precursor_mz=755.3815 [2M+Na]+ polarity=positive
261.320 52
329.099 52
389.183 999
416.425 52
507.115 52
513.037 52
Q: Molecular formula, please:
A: C22H26N2O3
Q: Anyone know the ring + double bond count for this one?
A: 11
Q: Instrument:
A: Bruker timsTOF Pro 2
Q: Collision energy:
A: 20 eV
Q: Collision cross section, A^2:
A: 264.2
